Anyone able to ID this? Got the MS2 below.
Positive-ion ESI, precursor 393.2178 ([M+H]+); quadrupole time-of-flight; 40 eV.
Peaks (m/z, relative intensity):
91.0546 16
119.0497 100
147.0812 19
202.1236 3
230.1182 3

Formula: C24H28N2O3
Groups: amide; benzene ring; piperidine
Smiles: Cc1ccc(C(=O)N2CCCC(C(=O)NCCc3ccc4c(c3)CCO4)C2)cc1
Name: N-[2-(2,3-dihydro-1-benzofuran-5-yl)ethyl]-1-(4-methylbenzoyl)piperidine-3-carboxamide
